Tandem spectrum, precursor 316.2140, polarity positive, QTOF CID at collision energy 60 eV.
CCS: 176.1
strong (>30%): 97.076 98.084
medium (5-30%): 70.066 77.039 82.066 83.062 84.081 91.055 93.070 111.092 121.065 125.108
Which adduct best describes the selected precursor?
[M+H]+
Empirical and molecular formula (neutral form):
C17H25N5O
SMILES:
Cc1nnc(CN2CCN(CCOc3ccccc3)CC2)n1C
Putative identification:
1-[(4,5-dimethyl-4H-1,2,4-triazol-3-yl)methyl]-4-(2-phenoxyethyl)piperazine
